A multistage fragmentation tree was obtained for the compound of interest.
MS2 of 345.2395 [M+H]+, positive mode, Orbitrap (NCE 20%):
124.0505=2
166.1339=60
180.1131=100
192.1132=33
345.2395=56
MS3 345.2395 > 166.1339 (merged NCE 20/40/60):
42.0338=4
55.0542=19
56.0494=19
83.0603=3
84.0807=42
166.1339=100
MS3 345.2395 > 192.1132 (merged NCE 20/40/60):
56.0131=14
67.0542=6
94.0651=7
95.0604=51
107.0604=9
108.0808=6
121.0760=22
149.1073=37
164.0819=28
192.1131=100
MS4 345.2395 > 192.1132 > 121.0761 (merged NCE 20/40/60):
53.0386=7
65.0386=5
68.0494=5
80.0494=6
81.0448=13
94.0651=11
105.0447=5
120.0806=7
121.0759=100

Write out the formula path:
C18H29N6O+ -(C9H13N3O)-> C9H16N3+
C18H29N6O+ -(C8H15N3)-> C10H14N3O+ -(C3H5NO)-> C7H9N2+
Which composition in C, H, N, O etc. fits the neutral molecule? C18H28N6O. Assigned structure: n1cc(NC(=O)N2CCC(c3ccnn3C)CC2)c(C)n1CC(C)C.
